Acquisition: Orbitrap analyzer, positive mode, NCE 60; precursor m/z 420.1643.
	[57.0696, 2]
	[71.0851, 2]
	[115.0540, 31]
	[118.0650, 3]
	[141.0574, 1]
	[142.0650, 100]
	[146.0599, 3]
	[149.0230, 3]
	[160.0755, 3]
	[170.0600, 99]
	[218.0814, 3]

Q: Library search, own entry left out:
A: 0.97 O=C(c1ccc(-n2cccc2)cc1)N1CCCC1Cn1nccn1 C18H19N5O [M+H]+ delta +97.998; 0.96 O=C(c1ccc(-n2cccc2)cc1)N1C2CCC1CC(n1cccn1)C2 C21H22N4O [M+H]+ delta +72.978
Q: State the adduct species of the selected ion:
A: [M+H]+
Q: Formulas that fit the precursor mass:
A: C14H28ClF2N5O3S (+0.2 ppm), C20H20F3N5O2 (+0.3 ppm), C11H23F2N7O8 (-1.4 ppm), C17H36Cl2NO2PS (-2.7 ppm), C12H27F2N7O3S2 (-3.5 ppm); 70 CHNOPSFCl formulas within 5 ppm
Q: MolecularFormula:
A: C20H20F3N5O2
Q: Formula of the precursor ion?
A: C20H21F3N5O2+
Q: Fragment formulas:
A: 170.0600 C11H8NO+; 160.0755 C10H10NO+; 142.0650 C10H8N+; 118.0650 C8H8N+
Q: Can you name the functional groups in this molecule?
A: amide; benzene ring; piperidine; trifluoromethyl
Q: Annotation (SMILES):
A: c1ccn(-c2ccc(C(=O)N3CCC(n4nc(C(F)(F)F)n(C)c4=O)CC3)cc2)c1
